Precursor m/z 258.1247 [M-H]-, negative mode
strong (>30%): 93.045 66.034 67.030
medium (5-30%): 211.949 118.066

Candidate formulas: C14H17N3O2 (-0.4 ppm), C6H19ClFN7O (-1.5 ppm), C9H20F3N3S (-4.0 ppm); 8 CHNOPSFCl formulas within 5 ppm. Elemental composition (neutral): C14H17N3O2. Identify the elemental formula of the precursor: C14H16N3O2-. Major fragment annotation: 118.066 C8H8N-, 93.045 C5H5N2-, 67.030 C3H3N2-, 66.034 C4H4N-. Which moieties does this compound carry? carboxylic acid, tertiary amine, benzene ring, pyrazole. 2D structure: n1cccn1CCN(C)C(C(=O)O)c1ccccc1. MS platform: Orbitrap ID-X. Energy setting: NCE 20.
